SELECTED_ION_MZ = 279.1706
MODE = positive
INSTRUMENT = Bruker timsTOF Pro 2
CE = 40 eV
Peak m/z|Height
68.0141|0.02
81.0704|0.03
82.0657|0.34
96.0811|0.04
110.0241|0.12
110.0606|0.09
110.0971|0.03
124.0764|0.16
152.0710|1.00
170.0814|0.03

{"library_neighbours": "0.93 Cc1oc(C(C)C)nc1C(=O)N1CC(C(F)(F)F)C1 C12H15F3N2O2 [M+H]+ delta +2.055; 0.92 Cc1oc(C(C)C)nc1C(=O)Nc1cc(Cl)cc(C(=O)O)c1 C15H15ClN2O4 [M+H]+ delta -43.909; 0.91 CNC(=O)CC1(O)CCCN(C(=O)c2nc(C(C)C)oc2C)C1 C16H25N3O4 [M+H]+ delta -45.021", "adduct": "[M+H]+", "formula": "C15H22N2O3", "smiles": "o1c(C(C)C)nc(C(=O)N2CC3CCC(O)C3C2)c1C"}
